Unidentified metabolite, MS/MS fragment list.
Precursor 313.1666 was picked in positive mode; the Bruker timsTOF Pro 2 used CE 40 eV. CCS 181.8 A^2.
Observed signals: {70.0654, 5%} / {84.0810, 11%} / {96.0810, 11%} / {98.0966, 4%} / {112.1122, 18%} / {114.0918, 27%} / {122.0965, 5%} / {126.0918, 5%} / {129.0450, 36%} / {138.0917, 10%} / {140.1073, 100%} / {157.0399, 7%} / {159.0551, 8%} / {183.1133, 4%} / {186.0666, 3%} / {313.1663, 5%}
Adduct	[M+H]+
Neutral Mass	312.1586
Fragments	140.1073 C8H14NO+, 129.0450 C8H5N2+, 114.0918 C6H12NO+
Diagnostic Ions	70.0654 = pyrrolinium (proline/pyrrolidine immonium)
Formula	C17H20N4O2
Smiles	O=C(NCC1CN2CCCC2CO1)c1cnc2ccccc2n1
